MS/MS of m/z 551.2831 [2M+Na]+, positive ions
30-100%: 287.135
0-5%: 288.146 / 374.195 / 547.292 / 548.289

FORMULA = C14H20N2O3
INSTRUMENT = Bruker timsTOF Pro 2
COLLISION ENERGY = 20 eV
CCS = 225.7
